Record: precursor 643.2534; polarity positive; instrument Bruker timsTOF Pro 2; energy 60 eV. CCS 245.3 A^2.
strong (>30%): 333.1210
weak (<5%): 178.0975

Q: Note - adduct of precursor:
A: [2M+Na]+
Q: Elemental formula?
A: C18H18N2O3
Q: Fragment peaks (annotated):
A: 333.1210 C18H18N2NaO3+
